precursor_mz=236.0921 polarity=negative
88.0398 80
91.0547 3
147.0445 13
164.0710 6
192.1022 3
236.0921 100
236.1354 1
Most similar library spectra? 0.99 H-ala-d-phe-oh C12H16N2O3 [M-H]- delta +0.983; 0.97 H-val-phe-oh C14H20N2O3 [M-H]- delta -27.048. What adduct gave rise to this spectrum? [M-H]-. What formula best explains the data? C12H15NO4. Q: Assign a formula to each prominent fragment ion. 164.0710 C9H10NO2-; 147.0445 C9H7O2-; 88.0398 C3H6NO2-. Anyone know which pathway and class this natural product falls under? Amino acids and Peptides; Small peptides; Dipeptides. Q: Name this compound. N-lactoyl-phenylalanine. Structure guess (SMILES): CC(O)C(=O)NC(Cc1ccccc1)C(=O)O. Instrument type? Orbitrap ID-X. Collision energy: 20% (normalized).
